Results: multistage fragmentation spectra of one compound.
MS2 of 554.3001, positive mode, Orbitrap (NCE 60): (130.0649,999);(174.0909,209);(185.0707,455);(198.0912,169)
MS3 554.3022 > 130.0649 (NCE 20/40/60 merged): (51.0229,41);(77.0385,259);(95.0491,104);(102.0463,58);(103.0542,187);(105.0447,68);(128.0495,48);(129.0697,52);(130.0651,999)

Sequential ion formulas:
C34H40N3O4+ -(C25H32N2O4)-> C9H8N+
{"adduct": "[M+H-2H2O]+", "formula": "C34H43N3O6", "class": "Indoles and derivatives / Indoles", "smiles": "CC(=O)NC1CC(=O)C23C(=O)NC(Cc4c[nH]c5ccccc45)C2C(C)=C(C)C(O)C3C=CCC(C)C=C(C)C(O)C1O"}
